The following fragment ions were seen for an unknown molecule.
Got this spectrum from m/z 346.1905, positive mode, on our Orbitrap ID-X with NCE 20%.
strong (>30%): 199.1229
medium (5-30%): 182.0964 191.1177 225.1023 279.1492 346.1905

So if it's [M+H]+, the molecule itself is 346.1905 - 1.0073 = 345.1832 Da.
Of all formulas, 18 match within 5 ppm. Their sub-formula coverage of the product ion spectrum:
C14H27N5O3S -0.7 ppm, 22%
C12H21F2N9O -1.4 ppm, 100%
C15H20FN9 +1.9 ppm, 73%
C22H23N3O -2.6 ppm, 100%
C9H22F3N9O2 -4.7 ppm, 96%
Result: C22H23N3O (-2.6 ppm, RDBE 13). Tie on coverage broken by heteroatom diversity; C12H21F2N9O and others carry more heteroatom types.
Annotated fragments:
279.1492 C18H19N2O+, loss of C4H5N
225.1023 C14H13N2O+, loss of C8H11N
199.1229 C13H15N2+, loss of C9H9NO
191.1177 C11H15N2O+, loss of C11H9N
182.0964 C13H12N+, loss of C9H12N2O
Structural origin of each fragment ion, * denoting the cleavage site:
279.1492 *CCN(C(=O)Nc1ccc(C)c(C)c1)C(*)c1ccccc1
225.1023 *C(=O)N1CCn2cccc2C1c1ccccc1
199.1229 *N1CCn2cccc2C1c1ccccc1
191.1177 *CCN(*)C(=O)Nc1ccc(C)c(C)c1
What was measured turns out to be Cc1ccc(NC(=O)N2CCn3cccc3C2c2ccccc2)cc1C, i.e. C22H23N3O.
